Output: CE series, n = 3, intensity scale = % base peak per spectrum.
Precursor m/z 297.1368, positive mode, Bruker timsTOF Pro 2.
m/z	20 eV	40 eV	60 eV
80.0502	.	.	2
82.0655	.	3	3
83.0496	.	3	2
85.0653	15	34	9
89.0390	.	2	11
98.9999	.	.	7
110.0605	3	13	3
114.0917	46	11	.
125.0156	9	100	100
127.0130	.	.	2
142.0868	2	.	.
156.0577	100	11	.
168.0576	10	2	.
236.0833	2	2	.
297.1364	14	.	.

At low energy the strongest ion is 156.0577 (C8H11ClN+), but at high energy 125.0156 (C7H6Cl+) outgrows it.
PRECURSOR_TYPE:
[M+H]+
Which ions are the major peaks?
168.0576 C9H11ClN+; 156.0577 C8H11ClN+; 125.0156 C7H6Cl+; 114.0917 C6H12NO+; 110.0605 C6H8NO+; 89.0390 C7H5+; 85.0653 C5H9O+
Which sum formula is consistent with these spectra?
C15H21ClN2O2
Connectivity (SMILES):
COC1(C(=O)N(C)Cc2ccccc2Cl)CCNCC1
